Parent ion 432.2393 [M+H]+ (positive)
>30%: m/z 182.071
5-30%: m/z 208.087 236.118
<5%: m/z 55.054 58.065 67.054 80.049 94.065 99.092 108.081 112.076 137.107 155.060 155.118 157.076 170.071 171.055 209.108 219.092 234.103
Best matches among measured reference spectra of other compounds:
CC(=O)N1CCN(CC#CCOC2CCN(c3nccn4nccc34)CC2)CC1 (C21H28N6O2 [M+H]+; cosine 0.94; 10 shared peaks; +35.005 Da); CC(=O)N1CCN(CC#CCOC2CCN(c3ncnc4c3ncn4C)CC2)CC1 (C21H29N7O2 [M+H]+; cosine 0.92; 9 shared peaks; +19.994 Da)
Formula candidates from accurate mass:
C25H29N5O2 (-0.2 ppm), C17H39ClN3O5P (+1.0 ppm), C21H38Cl2F3N (-3.1 ppm), C19H39F2NO3S2 (-4.5 ppm); 44 CHNOPSFCl formulas within 5 ppm
Which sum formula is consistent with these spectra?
C25H29N5O2
Precursor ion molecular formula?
C25H30N5O2+
What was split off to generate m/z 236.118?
C10H16N2O2
Structure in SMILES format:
CC(=O)N1CCN(CC#CCOC2CCN(c3nc4ccccc4cc3C#N)CC2)CC1
Which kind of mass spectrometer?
Orbitrap ID-X
CE:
60% (normalized)
